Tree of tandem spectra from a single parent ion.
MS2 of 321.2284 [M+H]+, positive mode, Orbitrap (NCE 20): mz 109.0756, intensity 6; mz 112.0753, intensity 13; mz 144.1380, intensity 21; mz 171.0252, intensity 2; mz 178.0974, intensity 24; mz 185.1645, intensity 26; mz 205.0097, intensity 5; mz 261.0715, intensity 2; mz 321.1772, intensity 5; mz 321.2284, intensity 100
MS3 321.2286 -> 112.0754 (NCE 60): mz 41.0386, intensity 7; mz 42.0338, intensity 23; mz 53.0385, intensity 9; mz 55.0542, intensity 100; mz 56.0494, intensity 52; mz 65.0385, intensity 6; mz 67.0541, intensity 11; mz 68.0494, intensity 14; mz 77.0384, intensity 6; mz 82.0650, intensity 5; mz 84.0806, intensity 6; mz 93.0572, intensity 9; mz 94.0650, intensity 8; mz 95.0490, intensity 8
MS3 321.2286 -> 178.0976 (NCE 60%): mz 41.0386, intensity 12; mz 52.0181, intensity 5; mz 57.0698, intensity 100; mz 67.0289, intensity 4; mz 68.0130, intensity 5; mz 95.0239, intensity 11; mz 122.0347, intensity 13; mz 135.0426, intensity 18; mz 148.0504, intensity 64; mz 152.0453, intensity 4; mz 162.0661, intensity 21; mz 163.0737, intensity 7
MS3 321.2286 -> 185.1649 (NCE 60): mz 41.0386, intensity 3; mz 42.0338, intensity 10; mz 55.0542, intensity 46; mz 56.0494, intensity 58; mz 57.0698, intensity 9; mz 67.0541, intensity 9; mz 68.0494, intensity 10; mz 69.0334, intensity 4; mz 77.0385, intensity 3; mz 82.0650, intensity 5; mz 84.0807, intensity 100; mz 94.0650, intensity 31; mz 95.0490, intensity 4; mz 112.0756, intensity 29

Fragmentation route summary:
C17H29N4O2+ -(C11H19N3O)-> C6H10NO+
C17H29N4O2+ -(C8H17NO)-> C9H12N3O+
C17H29N4O2+ -(C7H8N2O)-> C10H21N2O+
Question: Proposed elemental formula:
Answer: C17H28N4O2
Question: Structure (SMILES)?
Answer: Cc1n[nH]c(C)c1CC(=O)N1CCC(C(=O)NCC(C)C)CC1
